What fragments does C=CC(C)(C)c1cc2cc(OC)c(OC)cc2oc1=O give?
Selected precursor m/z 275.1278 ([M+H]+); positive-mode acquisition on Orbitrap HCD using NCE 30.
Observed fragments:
strong (>30%): 219.066 233.081 [C13H13O4+]
medium (5-30%): 191.071 275.128 [C16H19O4+]
weak (<5%): 205.086 [C12H13O3+]
